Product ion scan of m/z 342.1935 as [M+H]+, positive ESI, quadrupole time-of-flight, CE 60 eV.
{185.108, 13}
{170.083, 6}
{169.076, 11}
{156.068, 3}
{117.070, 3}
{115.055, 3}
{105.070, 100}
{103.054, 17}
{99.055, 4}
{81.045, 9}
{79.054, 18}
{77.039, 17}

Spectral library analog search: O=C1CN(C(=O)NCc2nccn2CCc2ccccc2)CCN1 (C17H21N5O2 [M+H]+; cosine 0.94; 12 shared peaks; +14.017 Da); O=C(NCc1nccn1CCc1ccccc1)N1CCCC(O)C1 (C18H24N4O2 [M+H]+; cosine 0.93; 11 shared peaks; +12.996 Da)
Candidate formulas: C10H25ClFN9O (+2.2 ppm), C17H28ClN3O2 (-2.3 ppm), C18H23N5O2 (+3.1 ppm), C10H28ClN9S (-4.3 ppm), C23H23N3 (-8.7 ppm); 30 CHNOPSFCl formulas within 10 ppm
Which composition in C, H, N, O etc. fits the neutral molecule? C18H23N5O2
Best-matching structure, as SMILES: O=C1CCN(C(=O)NCc2nccn2CCc2ccccc2)CCN1
What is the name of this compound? 5-oxo-N-{[1-(2-phenylethyl)-1H-imidazol-2-yl]methyl}-1,4-diazepane-1-carboxamide
